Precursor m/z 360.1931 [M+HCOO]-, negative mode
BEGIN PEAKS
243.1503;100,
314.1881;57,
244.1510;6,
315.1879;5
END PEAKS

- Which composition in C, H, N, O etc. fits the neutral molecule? C18H25N3O2
- Which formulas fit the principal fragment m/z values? 314.1881 C18H24N3O2-; 243.1503 C15H19N2O-
- What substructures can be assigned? amide; urea; benzene ring; pyrrolidine
- In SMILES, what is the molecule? CCNC(=O)N1CCC(NC(=O)c2ccc(C)c3c2CCC3)C1
- Instrument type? Bruker timsTOF Pro 2
- CE: 20 eV
- Collision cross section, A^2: 192.8
